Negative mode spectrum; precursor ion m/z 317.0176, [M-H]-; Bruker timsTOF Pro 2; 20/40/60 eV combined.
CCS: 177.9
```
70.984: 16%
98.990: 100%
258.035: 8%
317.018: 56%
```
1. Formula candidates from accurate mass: C13H10N4O2S2 (+1.1 ppm), C9H6F3N6O2P (+2.1 ppm), C23H7Cl (+3.9 ppm), C13H4F6N2O (+6.6 ppm); 94 CHNOPSFCl formulas within 10 ppm
2. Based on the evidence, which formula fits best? C13H10N4O2S2
3. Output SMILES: c1(-c2ccc3c(c2)OCO3)nc(CSc2nnc[nH]2)cs1
